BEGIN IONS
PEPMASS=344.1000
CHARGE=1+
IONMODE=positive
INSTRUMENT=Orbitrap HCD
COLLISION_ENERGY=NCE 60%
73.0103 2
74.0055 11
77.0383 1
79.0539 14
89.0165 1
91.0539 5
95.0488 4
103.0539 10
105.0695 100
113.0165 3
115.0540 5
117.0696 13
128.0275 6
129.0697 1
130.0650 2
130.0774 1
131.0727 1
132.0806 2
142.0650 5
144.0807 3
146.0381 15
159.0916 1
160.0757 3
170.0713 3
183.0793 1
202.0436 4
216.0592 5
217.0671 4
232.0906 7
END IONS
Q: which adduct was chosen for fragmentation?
[M+H]+
Proposed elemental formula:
C16H17N5S2
Inferred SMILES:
CSc1nnc(CSc2ncccn2)n1CCc1ccccc1
